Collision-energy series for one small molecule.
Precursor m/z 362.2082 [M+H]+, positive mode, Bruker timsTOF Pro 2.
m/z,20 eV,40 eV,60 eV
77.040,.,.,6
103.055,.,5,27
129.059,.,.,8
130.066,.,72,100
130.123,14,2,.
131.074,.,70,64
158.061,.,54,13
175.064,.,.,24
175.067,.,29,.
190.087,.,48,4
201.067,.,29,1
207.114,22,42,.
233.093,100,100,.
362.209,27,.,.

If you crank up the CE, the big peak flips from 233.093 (C12H13N2O3+) to 130.066 (C9H8N+).
Q: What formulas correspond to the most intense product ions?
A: 233.093 C12H13N2O3+; 207.114 C11H15N2O2+; 201.067 C11H9N2O2+; 190.087 C11H12NO2+; 175.064 C10H9NO2+; 158.061 C10H8NO+; 131.074 C9H9N+; 130.123 C7H16NO+
Q: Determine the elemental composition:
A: C19H27N3O4
Q: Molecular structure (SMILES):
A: COC(=O)c1ccc(CNC(=O)NC2CCCCC2OC)nc1C1CC1
